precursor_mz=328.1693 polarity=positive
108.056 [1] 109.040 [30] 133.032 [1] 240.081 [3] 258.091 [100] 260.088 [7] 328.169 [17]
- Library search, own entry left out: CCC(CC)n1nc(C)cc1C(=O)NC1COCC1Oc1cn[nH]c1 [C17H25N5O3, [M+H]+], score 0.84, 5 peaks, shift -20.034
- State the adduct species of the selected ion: [M+H]+
- Formulas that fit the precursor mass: C13H19F2N7O (+0.3 ppm), C15H25N3O3S (+1.1 ppm), C10H20F3N7O2 (-3.2 ppm); 35 CHNOPSFCl formulas within 10 ppm
- Identify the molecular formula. C15H25N3O3S
- What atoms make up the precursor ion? C15H26N3O3S+
- Which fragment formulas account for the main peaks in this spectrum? 258.091 C10H16N3O3S+, 109.040 C5H5N2O+
- Seeing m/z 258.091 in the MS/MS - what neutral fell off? C5H10
- Compound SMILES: CCC(CC)n1nc(C)cc1C(=O)NC1CCS(=O)(=O)CC1
- Which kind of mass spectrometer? Bruker timsTOF Pro 2
- Energy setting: 20 eV
- CCS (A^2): 181.8
